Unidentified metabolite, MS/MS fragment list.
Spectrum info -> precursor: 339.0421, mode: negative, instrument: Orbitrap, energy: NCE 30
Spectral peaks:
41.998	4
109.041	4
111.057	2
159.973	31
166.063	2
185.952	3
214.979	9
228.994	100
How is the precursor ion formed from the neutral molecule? [M-H]-. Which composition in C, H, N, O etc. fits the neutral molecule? C14H14Cl2N4O2. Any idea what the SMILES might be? Cc1noc(C2CN(CC(=O)Nc3ccc(Cl)c(Cl)c3)C2)n1.
